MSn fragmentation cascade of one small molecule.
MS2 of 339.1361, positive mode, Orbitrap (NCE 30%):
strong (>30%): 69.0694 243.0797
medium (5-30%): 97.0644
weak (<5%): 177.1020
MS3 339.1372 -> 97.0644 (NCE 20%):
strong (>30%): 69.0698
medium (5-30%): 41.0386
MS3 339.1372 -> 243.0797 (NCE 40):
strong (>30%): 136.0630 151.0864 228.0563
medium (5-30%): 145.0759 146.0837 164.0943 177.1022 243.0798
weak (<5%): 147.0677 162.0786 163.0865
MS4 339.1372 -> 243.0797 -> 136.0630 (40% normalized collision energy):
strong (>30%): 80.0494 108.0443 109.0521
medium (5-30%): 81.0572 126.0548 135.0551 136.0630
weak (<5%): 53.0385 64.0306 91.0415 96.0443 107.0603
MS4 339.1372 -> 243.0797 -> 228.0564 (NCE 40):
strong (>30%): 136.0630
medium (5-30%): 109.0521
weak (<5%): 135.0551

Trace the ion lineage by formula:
C16H23N2O4S+ -(C10H14N2O3S)-> C6H9O+
C16H23N2O4S+ -(C6H8O)-> C10H15N2O3S+ -(C3H7O2S)-> C7H8N2O+
C16H23N2O4S+ -(C6H8O)-> C10H15N2O3S+ -(CH3)-> C9H12N2O3S+
Adduct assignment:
[M+H]+
Suggest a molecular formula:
C16H22N2O4S
Resolved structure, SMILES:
COc1ccc(N2CCCS2(=O)=O)cc1NC(=O)C1CCCC1
